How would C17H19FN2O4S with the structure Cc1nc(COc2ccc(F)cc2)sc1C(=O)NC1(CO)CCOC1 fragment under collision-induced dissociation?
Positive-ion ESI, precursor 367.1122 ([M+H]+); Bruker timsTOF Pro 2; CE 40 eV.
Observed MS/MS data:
HIGH (above 30% of base peak) at m/z 112.022,139.010,156.036.
MID (5-30%) at m/z 111.015,114.038,256.088 [C11H16N2O3S+].
LOW (below 5%) at m/z 98.060 [C5H8NO+],116.071 [C5H10NO2+],155.028,194.064,225.070,238.078,250.034 [C12H9FNO2S+].
